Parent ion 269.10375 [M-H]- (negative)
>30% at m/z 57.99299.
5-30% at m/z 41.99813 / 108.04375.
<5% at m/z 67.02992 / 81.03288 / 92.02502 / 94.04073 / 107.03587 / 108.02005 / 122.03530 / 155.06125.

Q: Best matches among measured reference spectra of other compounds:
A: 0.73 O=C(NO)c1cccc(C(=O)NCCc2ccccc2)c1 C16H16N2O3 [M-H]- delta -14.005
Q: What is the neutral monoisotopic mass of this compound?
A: 270.1117
Q: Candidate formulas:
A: C11H18ClF3N2 (-0.1 ppm), C14H14N4O2 (-2.4 ppm), C13H18O6 (+2.5 ppm), C6H16ClFN8O (-3.5 ppm), C11H23FO2S2 (-4.9 ppm); 10 CHNOPSFCl formulas within 5 ppm
Q: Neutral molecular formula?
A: C14H14N4O2
Q: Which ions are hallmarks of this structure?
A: 41.99813 = cyanate
Q: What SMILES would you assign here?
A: O=C(NO)c1cnc(NC2(c3ccccc3)CC2)nc1
Q: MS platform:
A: Orbitrap ID-X
Q: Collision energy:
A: 60% (normalized)
